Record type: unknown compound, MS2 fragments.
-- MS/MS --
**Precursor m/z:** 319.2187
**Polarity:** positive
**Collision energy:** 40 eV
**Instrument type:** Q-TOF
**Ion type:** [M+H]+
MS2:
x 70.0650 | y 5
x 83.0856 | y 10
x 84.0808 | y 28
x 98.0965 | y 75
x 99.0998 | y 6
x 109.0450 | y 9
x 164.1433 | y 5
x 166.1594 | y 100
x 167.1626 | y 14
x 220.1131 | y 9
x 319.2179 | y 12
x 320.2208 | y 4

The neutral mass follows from [M+H]+ as 319.2187 - 1.0073 = 318.2114 Da.
Only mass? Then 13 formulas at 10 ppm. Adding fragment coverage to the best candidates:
C19H27FN2O +2.1 ppm, 91%
C22H26N2 +5.7 ppm, 88%
C12H24F2N8 +7.0 ppm, 91%
C14H30N4O2S +7.8 ppm, 88%
Explained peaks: C19H27FN2O ties C12H24F2N8. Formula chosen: C19H27FN2O (+2.1 ppm, RDBE 7).
Fragment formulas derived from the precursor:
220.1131 C13H15FNO+, loss of C6H13N
166.1594 C11H20N+, loss of C8H8FNO
164.1433 C11H18N+, loss of C8H10FNO
109.0450 C7H6F+, loss of C12H22N2O; fluorobenzyl
98.0965 C6H12N+, loss of C13H16FNO
84.0808 C5H10N+, loss of C14H18FNO; tetrahydropyridinium (piperidine type)
83.0856 C6H11+, loss of C13H17FN2O
70.0650 C4H8N+, loss of C15H20FNO
Substructure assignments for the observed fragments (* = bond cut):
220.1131 *CCC(CC*)NC(=O)Cc1cccc(F)c1
166.1594 *C1CCN(CC2CCCC2)CC1
164.1433 *C1CCN(CC2CCCC2)CC1
109.0450 *Cc1cccc(F)c1
The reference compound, O=C(Cc1cccc(F)c1)NC1CCN(CC2CCCC2)CC1, has the formula C19H27FN2O.
